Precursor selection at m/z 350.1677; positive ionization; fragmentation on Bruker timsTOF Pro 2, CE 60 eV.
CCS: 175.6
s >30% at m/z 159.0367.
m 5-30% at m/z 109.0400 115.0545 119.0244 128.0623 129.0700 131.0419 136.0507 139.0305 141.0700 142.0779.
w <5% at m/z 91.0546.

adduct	[M+H]+
neutral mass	349.1602
precursor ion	C18H22F2N3O2+
fragments	159.0367 C6H5F2N2O+; 129.0700 C10H9+; 128.0623 C5H7FN3+
diagnostic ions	91.0546 = benzyl/tropylium
formula	C18H21F2N3O2
rdbe	9
groups	amide; benzene ring; pyrazole
name	5-(difluoromethyl)-N-[(1-ethyl-3,4-dihydro-1H-2-benzopyran-1-yl)methyl]-1-methyl-1H-pyrazole-4-carboxamide
smiles	CCC1(CNC(=O)c2cnn(C)c2C(F)F)OCCc2ccccc21
